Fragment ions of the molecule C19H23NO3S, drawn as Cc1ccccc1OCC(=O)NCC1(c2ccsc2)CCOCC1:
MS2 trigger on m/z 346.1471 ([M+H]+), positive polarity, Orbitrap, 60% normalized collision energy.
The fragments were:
mz: 42.0336; 55.0539; 67.0538; 83.0486; 91.0537; 93.0694; 97.0101; 97.0643; 109.0642; 111.0257; 121.0642; 129.0693; 135.0257; 137.0413; 148.0332; 163.0569
norm. int.: 116; 138; 126; 969; 447; 183; 699; 114; 223; 124; 999; 132; 587; 273; 95; 109
assignment: C2H4N+; C4H7+; C5H7+; C5H7O+; C7H7+; C7H9+; C5H5S+; C6H9O+; C7H9O+; C6H7S+; C8H9O+; -; C8H7S+; C8H9S+; C9H8S+; C10H11S+
